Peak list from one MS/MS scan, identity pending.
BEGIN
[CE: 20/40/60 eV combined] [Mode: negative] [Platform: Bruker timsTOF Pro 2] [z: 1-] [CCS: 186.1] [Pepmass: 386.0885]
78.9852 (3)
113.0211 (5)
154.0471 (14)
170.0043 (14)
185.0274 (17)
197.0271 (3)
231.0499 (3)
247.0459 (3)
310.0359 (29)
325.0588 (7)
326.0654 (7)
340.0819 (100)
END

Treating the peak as [M+HCOO]- leaves a neutral of 386.0885 - 44.9982 = 341.0903 Da.
Mass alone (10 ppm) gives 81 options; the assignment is C16H17F2NO3S, error +1.7 ppm, RDBE 8.
Main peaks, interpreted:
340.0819 C16H16F2NO3S-, loss of formic acid from the adduct (CH2O2)
326.0654 C15H14F2NO3S-, loss of C2H4O2
310.0359 C14H10F2NO3S-, loss of C3H8O2
185.0274 C8H9O3S-, loss of C9H9F2NO2
154.0471 C8H6F2N-, loss of C9H12O5S
113.0211 C6H3F2-, loss of C11H15NO5S
Assigned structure COc1cc(C(C)Nc2ccc(F)c(F)c2)ccc1S(C)(=O)=O; molecular formula C16H17F2NO3S.
